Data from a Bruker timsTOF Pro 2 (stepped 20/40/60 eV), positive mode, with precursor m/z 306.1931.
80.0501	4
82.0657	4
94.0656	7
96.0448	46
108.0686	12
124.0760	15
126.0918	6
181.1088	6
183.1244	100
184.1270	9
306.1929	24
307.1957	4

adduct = [M+H]+
formula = C15H23N5O2
precursor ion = C15H24N5O2+
groups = methoxy; tertiary amine; pyrrolidine
smiles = Cc1onc(CC)c1CN1CC(OC)C(c2cn(C)nn2)C1
